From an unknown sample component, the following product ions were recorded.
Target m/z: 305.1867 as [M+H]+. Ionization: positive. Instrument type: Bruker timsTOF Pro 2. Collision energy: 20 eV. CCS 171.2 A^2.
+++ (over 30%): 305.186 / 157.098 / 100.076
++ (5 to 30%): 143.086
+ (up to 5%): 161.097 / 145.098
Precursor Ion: C17H25N2O3+
Fragments: 157.098 C7H13N2O2+, 143.086 C11H11+, 100.076 C5H10NO+
Formula: C17H24N2O3
Rdbe: 7
Groups: amide, tertiary amine, benzene ring, morpholine
Smiles: O=C(CN1CCOCC1)NCC1CCOC1c1ccccc1
